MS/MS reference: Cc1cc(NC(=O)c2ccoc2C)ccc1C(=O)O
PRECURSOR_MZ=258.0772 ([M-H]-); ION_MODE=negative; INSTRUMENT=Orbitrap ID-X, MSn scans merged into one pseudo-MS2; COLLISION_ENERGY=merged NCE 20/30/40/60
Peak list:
> 30 %: 81.0343, 106.0660, 214.0865, 258.0762 | 5–30 %: 150.0554, 171.0685, 186.0919 | ≤ 5 %: 41.0030
